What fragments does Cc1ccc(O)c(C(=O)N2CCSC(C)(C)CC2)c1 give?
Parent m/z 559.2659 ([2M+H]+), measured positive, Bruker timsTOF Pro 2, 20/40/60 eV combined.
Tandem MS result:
m/z 146.095 (I=0.19) C10H12N+
m/z 171.141 (I=0.02)
m/z 280.137 (I=1.00) C15H22NO2S+
Ion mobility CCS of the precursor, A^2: 220.2
